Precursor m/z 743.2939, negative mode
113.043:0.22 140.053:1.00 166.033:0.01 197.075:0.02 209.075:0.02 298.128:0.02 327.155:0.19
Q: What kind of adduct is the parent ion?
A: [2M-H]-
Q: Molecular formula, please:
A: C20H24N2O3S
Q: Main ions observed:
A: 327.155 C19H23N2OS-; 140.053 C7H10NS-
Q: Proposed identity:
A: 1-(4-tert-butyl-1,3-thiazole-5-carbonyl)-4-phenylpiperidine-4-carboxylic acid
Q: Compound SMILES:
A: CC(C)(C)c1ncsc1C(=O)N1CCC(C(=O)O)(c2ccccc2)CC1
Q: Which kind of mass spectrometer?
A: Bruker timsTOF Pro 2
Q: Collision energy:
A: 60 eV
Q: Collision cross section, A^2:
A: 279.6
